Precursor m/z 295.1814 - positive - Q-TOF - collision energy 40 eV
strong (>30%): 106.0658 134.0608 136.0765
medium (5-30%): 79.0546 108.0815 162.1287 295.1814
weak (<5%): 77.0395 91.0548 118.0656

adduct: [M+H]+
fragments: 136.0765 C8H10NO+; 134.0608 C8H8NO+; 106.0658 C7H8N+
formula: C19H22N2O
rdbe: 10
groups: amide, benzene ring, pyridine, piperidine
smiles: Cc1ccc(C(=O)N2CCC(c3ccccc3)CC2)c(C)n1
